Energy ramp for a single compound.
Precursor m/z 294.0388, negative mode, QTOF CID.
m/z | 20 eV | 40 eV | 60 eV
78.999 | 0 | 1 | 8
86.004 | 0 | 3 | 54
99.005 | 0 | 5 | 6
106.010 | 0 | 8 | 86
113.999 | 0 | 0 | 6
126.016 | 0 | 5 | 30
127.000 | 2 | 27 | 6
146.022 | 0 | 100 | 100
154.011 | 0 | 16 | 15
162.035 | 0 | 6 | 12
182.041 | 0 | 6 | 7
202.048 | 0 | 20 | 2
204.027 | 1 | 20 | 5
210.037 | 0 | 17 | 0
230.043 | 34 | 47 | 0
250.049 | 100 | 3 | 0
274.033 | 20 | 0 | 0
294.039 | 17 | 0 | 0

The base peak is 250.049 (C13H7F3NO-) when the collision energy is low and 146.022 (C6H3F3N-) when it is high.
Determine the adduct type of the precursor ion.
[M-H]-
What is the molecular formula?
C14H8F3NO3
Identify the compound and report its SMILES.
O=C(O)c1cccc(C(=O)Nc2cc(F)c(F)cc2F)c1
Chemical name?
3-[(2,4,5-trifluorophenyl)carbamoyl]benzoic acid
